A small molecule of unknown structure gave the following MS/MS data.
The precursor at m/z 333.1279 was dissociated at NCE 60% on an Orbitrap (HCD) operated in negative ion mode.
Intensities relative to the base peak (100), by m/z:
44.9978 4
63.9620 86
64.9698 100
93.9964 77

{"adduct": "[M-H]-", "neutral_mass": "334.1351", "precursor_ion": "C17H21N2O3S-", "fragments": "93.9964 CH4NO2S-; 64.9698 HO2S-; 63.9620 O2S-", "formula": "C17H22N2O3S", "rdbe": "8", "groups": "amide, sulfonamide, benzene ring, piperidine", "smiles": "CNS(=O)(=O)C1CCN(C(=O)c2ccc3c(c2)CCC=C3)CC1"}
